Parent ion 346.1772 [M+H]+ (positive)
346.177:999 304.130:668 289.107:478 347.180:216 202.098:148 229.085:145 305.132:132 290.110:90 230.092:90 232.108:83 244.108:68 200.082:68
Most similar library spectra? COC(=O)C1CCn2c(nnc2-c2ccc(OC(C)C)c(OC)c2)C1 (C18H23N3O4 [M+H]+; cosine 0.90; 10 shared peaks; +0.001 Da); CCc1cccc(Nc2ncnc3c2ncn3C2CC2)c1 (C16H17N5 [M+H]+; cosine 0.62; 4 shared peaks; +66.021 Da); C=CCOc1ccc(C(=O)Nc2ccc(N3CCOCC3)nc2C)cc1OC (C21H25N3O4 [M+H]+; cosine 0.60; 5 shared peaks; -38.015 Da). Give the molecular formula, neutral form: C18H23N3O4. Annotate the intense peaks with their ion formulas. 304.130 C15H18N3O4+, 289.107 C14H15N3O4+, 244.108 C13H14N3O2+, 232.108 C12H14N3O2+, 230.092 C12H12N3O2+, 202.098 C11H12N3O+, 200.082 C11H10N3O+. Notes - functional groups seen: ester; methoxy; benzene ring. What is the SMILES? C1C(C(=O)OC)CCc2nnc(-c3ccc(OC(C)C)c(OC)c3)n21. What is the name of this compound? methyl 3-[3-methoxy-4-(propan-2-yloxy)phenyl]-5H,6H,7H,8H-[1,2,4]triazolo[4,3-a]pyridine-6-carboxylate. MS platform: Bruker timsTOF Pro 2. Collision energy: stepped 20/40/60 eV. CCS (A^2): 187.4.
